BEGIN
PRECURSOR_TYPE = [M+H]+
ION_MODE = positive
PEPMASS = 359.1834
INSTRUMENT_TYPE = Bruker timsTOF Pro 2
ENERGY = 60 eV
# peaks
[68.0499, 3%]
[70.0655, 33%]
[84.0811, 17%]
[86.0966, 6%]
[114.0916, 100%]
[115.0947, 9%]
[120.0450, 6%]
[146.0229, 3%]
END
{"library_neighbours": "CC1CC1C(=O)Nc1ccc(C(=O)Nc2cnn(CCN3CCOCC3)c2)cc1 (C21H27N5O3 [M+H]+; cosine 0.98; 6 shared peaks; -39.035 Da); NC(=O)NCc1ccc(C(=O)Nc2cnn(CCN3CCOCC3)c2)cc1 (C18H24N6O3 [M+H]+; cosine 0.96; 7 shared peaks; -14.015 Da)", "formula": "C17H22N6O3", "smiles": "NC(=O)Nc1ccc(C(=O)Nc2cnn(CCN3CCOCC3)c2)cc1"}
